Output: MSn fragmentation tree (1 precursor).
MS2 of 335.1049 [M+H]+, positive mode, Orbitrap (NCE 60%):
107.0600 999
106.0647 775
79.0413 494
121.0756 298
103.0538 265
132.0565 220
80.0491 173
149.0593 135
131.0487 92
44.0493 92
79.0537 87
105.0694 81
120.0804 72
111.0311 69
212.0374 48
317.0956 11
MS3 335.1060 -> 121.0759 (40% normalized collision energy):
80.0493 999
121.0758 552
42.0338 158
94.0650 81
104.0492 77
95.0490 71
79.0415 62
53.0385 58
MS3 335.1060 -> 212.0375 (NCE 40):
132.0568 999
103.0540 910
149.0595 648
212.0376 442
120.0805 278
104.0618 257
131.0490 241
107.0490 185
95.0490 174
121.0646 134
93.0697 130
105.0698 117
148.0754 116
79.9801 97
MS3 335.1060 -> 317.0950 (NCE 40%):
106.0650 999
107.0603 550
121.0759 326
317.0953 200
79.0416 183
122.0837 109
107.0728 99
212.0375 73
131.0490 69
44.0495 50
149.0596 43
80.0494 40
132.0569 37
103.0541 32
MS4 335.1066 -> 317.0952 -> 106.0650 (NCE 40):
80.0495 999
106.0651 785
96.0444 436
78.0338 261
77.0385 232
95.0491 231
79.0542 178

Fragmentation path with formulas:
C16H19N2O4S+ -(C9H10O4S)-> C7H9N2+
C16H19N2O4S+ -(C7H9NO)-> C9H10NO3S+
C16H19N2O4S+ -(H2O)-> C16H17N2O3S+ -(C9H9NO3S)-> C7H8N+
1. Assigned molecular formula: C16H18N2O4S
2. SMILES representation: c1ccc(C(C)NS(=O)(=O)c2ccc(CC)c(C(=O)O)c2)cn1
